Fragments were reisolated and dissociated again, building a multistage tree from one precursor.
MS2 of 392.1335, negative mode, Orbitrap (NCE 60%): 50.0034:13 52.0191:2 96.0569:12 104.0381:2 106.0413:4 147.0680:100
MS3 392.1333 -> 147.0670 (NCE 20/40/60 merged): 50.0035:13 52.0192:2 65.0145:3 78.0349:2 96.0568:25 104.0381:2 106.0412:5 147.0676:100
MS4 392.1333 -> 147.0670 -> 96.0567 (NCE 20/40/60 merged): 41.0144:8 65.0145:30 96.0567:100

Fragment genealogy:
C18H17F3N5O2- -(C11H10F3NO2)-> C7H7N4- -(C3HN)-> C4H6N3-
1. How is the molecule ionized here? [M-H]-
2. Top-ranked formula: C18H18F3N5O2
3. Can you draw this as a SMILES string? Cc1cc2nccc(NC(=O)NCc3ccc(COCC(F)(F)F)cc3)n2n1
4. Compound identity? 3-{2-methylpyrazolo[1,5-a]pyrimidin-7-yl}-1-({4-[(2,2,2-trifluoroethoxy)methyl]phenyl}methyl)urea
